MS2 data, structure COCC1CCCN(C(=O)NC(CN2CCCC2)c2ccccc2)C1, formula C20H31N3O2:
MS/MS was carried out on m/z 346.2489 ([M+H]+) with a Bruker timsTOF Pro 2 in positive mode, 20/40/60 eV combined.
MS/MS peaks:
+++ [> 30 %]: [174.128 [C12H16N+]; 217.134 [C13H17N2O+]; 275.176 [C16H23N2O2+]; 346.249 [C20H32N3O2+]]
++ [5–30 %]: [102.055; 105.070 [C8H9+]; 130.123 [C7H16NO+]; 156.102 [C8H14NO2+]]
Collision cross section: 185.6
